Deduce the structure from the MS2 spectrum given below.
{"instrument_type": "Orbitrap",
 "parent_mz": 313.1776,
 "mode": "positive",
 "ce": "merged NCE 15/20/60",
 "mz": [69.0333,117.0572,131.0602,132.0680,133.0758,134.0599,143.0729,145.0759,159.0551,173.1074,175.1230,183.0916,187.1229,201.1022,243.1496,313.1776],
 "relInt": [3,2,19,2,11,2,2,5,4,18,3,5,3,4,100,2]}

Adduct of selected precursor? [M+H]+. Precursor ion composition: C16H21N6O+. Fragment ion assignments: 243.1496 C15H19N2O+; 183.0916 C12H11N2+; 173.1074 C11H13N2+; 133.0758 C8H9N2+; 131.0602 C8H7N2+. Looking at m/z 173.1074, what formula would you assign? C11H13N2+. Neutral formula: C16H20N6O. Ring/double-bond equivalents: 10. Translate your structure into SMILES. c12ccn(C(C)C)c1cccc2NC(=O)CCCn1cnnn1.
